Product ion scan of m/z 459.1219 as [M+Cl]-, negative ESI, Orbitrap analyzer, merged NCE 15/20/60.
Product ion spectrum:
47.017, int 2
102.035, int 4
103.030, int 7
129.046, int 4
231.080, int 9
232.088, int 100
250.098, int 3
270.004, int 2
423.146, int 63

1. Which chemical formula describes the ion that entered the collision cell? C25H20ClN4O3-
2. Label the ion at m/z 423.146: C25H19N4O3-
3. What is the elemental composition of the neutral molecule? C25H20N4O3
4. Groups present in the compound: ester; amide; benzene ring; pyridine; pyrimidine
5. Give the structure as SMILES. CCOC(=O)c1cccc(NC(=O)c2cnc(-c3ccccc3)nc2-c2ccncc2)c1
6. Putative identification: ETHYL 3-[2-PHENYL-4-(PYRIDIN-4-YL)PYRIMIDINE-5-AMIDO]BENZOATE
